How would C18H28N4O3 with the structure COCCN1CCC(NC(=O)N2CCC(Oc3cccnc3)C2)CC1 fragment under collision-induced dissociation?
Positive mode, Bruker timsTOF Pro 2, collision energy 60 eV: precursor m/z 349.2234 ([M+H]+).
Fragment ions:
78.034,13%|82.065,15%|84.081,20%|92.050,14%|96.045,37%|110.097,43%
120.045,100%|133.053,23%|142.124,25%|153.103,99%|163.051,17%|185.129,14%
CCS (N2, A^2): 182.7
